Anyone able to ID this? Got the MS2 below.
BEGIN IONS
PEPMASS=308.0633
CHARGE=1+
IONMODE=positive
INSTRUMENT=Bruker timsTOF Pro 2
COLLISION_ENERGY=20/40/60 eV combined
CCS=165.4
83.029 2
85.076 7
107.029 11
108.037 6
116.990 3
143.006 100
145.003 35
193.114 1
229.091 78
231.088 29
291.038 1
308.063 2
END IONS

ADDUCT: [M+H]+
FRAGMENTS: 229.091 C11H15ClFN2+; 143.006 C7H5ClF+; 108.037 C7H5F+; 107.029 C7H4F+; 85.076 C4H9N2+
FORMULA: C11H15ClFN3O2S
NAME: 4-[(4-chloro-3-fluorophenyl)methyl]piperazine-1-sulfonamide
SMILES: NS(=O)(=O)N1CCN(Cc2ccc(Cl)c(F)c2)CC1
